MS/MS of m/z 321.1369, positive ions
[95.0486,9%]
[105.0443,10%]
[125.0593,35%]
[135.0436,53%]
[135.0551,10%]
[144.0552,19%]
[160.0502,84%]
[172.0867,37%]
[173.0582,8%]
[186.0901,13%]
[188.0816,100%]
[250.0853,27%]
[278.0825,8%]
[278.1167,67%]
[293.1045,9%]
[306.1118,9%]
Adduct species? [M+H]+
What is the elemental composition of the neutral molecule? C15H20N4O2S
MS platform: Orbitrap ID-X
Which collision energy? NCE 60
